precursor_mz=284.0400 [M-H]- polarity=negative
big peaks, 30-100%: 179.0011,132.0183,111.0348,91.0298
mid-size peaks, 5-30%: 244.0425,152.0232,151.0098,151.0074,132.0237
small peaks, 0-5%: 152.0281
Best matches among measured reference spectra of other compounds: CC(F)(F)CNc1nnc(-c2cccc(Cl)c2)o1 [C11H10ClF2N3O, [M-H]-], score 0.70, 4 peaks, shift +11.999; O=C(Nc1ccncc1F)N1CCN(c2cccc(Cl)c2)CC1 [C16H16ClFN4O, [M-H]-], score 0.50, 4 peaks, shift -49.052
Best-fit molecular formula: C12H10ClF2N3O
What's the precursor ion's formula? C12H9ClF2N3O-
Anyone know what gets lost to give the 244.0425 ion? C2O
What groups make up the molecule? benzene ring, aryl chloride
Q: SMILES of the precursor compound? FC1(F)CC(Nc2nnc(-c3cccc(Cl)c3)o2)C1
Instrument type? Bruker timsTOF Pro 2
Collision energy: 40 eV
Collision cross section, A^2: 162.3
